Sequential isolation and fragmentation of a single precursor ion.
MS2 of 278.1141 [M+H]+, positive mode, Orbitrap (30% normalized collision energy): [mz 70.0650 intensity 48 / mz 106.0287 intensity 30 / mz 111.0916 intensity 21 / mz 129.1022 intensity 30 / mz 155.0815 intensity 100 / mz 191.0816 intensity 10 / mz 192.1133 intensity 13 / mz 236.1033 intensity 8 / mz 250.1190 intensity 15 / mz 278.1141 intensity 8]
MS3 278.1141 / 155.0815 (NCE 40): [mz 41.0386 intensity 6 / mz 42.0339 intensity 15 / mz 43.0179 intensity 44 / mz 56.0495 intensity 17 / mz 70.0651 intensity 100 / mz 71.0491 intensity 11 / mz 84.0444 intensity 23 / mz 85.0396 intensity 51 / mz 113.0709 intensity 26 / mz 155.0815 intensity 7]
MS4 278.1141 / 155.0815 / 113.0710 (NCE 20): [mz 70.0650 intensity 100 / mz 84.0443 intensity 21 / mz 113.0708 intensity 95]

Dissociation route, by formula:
C13H16N3O4+, minus C6H5NO2 gives C7H11N2O2+, minus C2H2O gives C5H9N2O+
formula: C13H15N3O4
smiles: CC(=O)NC1CCN(C(=O)c2ccc(C(=O)O)nc2)C1
